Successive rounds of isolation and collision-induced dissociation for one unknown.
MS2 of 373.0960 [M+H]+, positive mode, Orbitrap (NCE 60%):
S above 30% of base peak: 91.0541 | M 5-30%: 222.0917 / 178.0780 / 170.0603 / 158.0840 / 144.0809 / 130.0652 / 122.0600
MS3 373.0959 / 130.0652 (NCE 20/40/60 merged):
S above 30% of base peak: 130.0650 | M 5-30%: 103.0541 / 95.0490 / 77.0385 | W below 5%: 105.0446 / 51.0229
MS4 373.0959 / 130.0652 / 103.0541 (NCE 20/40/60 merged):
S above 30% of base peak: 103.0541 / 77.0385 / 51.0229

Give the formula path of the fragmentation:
C19H18ClN2O4+, minus C10H10ClNO4 gives C9H8N+, minus CHN gives C8H7+
Write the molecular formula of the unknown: C19H17ClN2O4
So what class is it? Amino acids, peptides, and analogues
Structure, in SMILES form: O=C(COc1ccc(Cl)cc1)NC(Cc1c[nH]c2ccccc12)C(=O)O
